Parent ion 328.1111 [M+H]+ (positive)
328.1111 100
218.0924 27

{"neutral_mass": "327.1041", "candidate_formulas": "C17H17N3O2S (-1.0 ppm), C11H20Cl2FN5O (+2.8 ppm), C10H20ClFN5O2P (+3.4 ppm); 30 CHNOPSFCl formulas within 5 ppm", "formula": "C17H17N3O2S", "smiles": "COc1cc2ncnc(N3CCc4sccc4C3)c2cc1OC", "name": "6,7-dimethoxy-4-{4H,5H,6H,7H-thieno[3,2-c]pyridin-5-yl}quinazoline", "instrument": "Orbitrap ID-X", "collision_energy": "20% (normalized)"}
